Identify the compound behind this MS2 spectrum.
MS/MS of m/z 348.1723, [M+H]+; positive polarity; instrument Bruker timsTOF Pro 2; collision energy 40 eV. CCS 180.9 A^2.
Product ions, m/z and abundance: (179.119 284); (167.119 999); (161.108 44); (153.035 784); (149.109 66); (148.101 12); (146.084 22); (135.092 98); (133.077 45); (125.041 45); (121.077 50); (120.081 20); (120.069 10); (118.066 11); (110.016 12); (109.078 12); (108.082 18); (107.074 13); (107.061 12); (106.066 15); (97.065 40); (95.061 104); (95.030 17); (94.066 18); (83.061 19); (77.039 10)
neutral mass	347.1645
precursor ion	C18H23FN3O3+
formula	C18H22FN3O3
groups	amide; methoxy; benzene ring; pyrazole; aryl fluoride
name	2-fluoro-3-methoxy-N-{[(2R,3S)-2-(1-methyl-1H-pyrazol-5-yl)oxan-3-yl]methyl}benzamide
smiles	COc1cccc(C(=O)NCC2CCCOC2c2ccnn2C)c1F
